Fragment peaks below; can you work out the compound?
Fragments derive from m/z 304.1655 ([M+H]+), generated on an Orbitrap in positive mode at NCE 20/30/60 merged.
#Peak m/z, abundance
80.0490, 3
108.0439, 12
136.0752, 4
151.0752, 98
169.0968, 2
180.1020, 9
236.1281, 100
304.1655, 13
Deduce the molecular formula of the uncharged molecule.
C16H21N3O3
Connectivity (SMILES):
COc1ccc(CC(=O)NCCCn2ccnc2)cc1OC
Putative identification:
2-(3,4-dimethoxyphenyl)-N-[3-(1H-imidazol-1-yl)propyl]acetamide
